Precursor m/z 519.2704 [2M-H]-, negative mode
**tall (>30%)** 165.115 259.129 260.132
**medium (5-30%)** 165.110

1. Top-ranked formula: C12H16N6O
2. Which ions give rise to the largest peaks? 165.115 C8H13N4-
3. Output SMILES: Cc1nc(C2CCCCN2C(=O)c2cn[nH]c2)n[nH]1
4. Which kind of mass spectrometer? Bruker timsTOF Pro 2
5. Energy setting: 20/40/60 eV combined
6. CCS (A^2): 228.8
